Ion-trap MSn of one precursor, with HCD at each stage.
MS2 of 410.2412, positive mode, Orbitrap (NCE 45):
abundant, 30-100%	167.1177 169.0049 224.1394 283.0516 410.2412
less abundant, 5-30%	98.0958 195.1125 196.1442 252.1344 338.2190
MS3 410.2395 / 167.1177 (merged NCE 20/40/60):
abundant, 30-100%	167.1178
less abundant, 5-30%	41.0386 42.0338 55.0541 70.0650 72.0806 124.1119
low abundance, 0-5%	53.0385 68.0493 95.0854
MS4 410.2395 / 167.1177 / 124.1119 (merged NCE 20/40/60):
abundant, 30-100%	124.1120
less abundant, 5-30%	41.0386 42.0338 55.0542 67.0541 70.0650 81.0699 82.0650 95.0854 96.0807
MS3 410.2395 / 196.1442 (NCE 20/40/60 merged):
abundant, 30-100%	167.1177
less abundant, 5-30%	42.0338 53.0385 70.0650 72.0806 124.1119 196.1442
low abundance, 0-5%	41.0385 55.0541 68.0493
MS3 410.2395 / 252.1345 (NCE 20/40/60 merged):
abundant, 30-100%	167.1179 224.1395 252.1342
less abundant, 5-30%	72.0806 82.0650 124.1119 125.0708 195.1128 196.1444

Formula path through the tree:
C19H32N5O5+, minus C10H17N3O4 gives C9H15N2O+, minus CHNO gives C8H14N+
C19H32N5O5+, minus C9H14N2O4 gives C10H18N3O+
C19H32N5O5+, minus C7H14N2O2 gives C12H18N3O3+
- By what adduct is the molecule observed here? [M+H]+
- What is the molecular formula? C19H31N5O5
- SMILES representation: O=C1N(CC(=O)N2CCN(C(=O)OCC)CC2)C(=O)NC12CCN(CCC)CC2
